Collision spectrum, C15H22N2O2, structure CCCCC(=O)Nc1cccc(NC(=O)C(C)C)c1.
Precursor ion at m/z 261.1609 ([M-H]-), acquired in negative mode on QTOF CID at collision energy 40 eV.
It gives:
M/Z I(rel) Annotation
107.0619 1.00 C6H7N2-
177.1038 0.46 C10H13N2O-
133.0412 0.22 C7H5N2O-
191.1184 0.10 C11H15N2O-
90.0354 0.08 C6H4N-
86.0615 0.07 C4H8NO-
66.0345 0.04 C4H4N-
261.1605 0.04 C15H21N2O2-
203.0821 0.03 C11H11N2O2-
110.0613 0.02
